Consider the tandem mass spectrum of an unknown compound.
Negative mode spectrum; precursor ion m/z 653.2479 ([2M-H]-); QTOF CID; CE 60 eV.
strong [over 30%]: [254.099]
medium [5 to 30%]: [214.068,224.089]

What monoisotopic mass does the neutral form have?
327.1282
Composition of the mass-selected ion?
C32H37F4N2O8-
What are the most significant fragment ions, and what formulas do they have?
254.099 C13H14F2NO2-, 224.089 C12H12F2NO-, 214.068 C10H10F2NO2-
Deduce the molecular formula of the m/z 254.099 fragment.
C13H14F2NO2-
Elemental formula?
C16H19F2NO4
Number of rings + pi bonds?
7
functional_groups:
carboxylic acid; amide; benzene ring; aryl fluoride
Report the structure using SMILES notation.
O=C(O)CCN(Cc1ccc(F)c(F)c1)C(=O)C1CCCOC1
